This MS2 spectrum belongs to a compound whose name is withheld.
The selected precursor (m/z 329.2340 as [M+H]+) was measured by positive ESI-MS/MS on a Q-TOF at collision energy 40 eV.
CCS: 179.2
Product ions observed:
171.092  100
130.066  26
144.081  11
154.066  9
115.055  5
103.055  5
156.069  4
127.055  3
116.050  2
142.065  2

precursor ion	C19H29N4O+
formula	C19H28N4O
rdbe	8
groups	alcohol, tertiary amine, benzene ring, piperazine, pyrazole
smiles	CCC(CO)N1CCN(Cc2cn(C)nc2-c2ccccc2)CC1
